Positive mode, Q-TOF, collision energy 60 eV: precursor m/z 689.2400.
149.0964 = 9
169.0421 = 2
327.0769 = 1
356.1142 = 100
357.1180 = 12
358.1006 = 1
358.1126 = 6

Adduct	[2M+Na]+
Formula	C17H20ClN3O2
Precursor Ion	C34H40Cl2N6NaO4+
Smiles	CCOc1cc(Cl)ccc1CNC(=O)c1cc(C2CC2)n(C)n1
Name	N-[(4-chloro-2-ethoxyphenyl)methyl]-5-cyclopropyl-1-methyl-1H-pyrazole-3-carboxamide
